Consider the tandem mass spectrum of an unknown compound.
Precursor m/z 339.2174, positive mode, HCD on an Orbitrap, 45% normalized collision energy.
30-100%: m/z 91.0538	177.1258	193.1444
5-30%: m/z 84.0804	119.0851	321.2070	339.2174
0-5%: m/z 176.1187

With [M+H]+ as the ion type, we get M = 339.2174 - 1.0073 = 338.2101.
Exam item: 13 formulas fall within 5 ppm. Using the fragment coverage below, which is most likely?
C20H34S2 -0.2 ppm, 29%
C20H26N4O -1.6 ppm, 100%
C19H30O5 +2.4 ppm, 35%
C13H23FN10 +3.0 ppm, 95%
C17H27FN4O2 -5.0 ppm, 100%
Parsimony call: C20H26N4O (-1.6 ppm, RDBE 10) beats C17H27FN4O2, which covers the fragments equally but needs more heteroatom kinds.
Which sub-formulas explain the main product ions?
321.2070 C20H25N4+, loss of water (H2O)
193.1444 C10H17N4+, loss of C10H10O
177.1258 C10H15N3+, loss of C10H12NO
119.0851 C9H11+, loss of C11H16N4O
91.0538 C7H7+, loss of C13H20N4O; benzyl/tropylium
Bond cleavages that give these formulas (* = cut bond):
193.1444 *NCc1nccc(N2CCCCC2)n1
177.1258 *Cc1nccc(N2CCCCC2)n1
119.0851 *C(CC)c1ccccc1
91.0538 *C(*)c1ccccc1
Formula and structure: C20H26N4O; CCC(C(=O)NCc1nccc(N2CCCCC2)n1)c1ccccc1
